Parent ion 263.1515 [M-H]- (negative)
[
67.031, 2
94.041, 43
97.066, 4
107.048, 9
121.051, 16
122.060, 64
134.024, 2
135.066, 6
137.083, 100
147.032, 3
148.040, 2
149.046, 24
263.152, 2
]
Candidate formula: C13H20N4O2
Which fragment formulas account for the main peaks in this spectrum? 149.046 C6H5N4O-, 137.083 C6H9N4-, 135.066 C6H7N4-, 122.060 C7H8NO-, 121.051 C5H5N4-, 107.048 C7H7O-, 97.066 C6H9O-, 94.041 C4H4N3-
In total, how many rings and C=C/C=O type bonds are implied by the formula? 6
Functional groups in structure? amide, pyrimidine
Common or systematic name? N-[4-(dimethylamino)pyrimidin-5-yl]oxepane-4-carboxamide
Elucidated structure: CN(C)c1ncncc1NC(=O)C1CCCOCC1
MS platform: Bruker timsTOF Pro 2
Which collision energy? 40 eV
Collision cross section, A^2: 164.4
